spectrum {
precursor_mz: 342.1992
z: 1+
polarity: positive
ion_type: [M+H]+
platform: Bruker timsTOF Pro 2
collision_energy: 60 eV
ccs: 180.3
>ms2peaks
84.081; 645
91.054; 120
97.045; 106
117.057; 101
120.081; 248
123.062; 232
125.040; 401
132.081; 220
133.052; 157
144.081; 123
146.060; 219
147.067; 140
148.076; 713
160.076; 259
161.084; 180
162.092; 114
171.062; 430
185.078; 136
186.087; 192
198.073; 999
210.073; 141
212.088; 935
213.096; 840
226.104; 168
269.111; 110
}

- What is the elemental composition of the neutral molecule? C17H25F2N3O2
- Structural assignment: CCNC(=O)N1CCC(Nc2ccc(C)c(OCC(F)F)c2)CC1
